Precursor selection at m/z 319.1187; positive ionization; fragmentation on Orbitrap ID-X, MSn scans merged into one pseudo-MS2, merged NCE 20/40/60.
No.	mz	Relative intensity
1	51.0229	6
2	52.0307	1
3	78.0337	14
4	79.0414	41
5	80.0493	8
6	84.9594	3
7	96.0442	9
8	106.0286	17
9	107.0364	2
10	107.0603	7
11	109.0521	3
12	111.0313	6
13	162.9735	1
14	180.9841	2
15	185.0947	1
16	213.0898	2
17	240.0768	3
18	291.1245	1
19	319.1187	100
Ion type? [M+H]+
Formulas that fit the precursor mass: C18H14N4O2 (-0.8 ppm), C9H20ClFN4O5 (+2.5 ppm), C11H20F2O8 (-3.8 ppm), C15H20F2O3S (+4.1 ppm), C9H23ClN4O4S (-4.5 ppm); 33 CHNOPSFCl formulas within 5 ppm
Suggest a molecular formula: C18H14N4O2
Major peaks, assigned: 107.0603 C6H7N2+, 106.0286 C6H4NO+, 80.0493 C5H6N+, 79.0414 C5H5N+, 78.0337 C5H4N+
Detected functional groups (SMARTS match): amide; benzene ring; pyridine
Canonical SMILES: c1cnccc1C(=O)Nc1ccccc1NC(=O)c1ccncc1
